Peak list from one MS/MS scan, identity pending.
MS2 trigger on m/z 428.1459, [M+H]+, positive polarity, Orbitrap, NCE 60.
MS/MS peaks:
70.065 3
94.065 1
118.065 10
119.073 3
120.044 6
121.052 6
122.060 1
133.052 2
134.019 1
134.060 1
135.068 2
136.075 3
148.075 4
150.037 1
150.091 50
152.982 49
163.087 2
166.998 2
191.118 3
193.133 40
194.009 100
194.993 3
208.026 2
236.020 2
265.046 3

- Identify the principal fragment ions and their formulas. 194.009 C9H8NS2+; 193.133 C11H17N2O+; 150.091 C9H12NO+; 148.075 C9H10NO+; 136.075 C8H10NO+; 121.052 C7H7NO+; 120.044 C7H6NO+; 118.065 C8H8N+
- From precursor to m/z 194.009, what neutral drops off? C13H18N2O2
- Formula: C22H25N3O2S2
- Degrees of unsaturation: 12
- Putative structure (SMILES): COc1ccccc1N1CCN(C(=O)CCc2sc(C)nc2-c2cccs2)CC1
